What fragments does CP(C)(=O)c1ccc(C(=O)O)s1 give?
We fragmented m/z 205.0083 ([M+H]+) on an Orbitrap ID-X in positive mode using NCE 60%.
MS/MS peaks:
(46.9680 : 26)
(47.0044 : 99)
(48.9837 : 103)
(82.9947 : 21)
(95.0254 : 1000)
(110.9897 : 265)
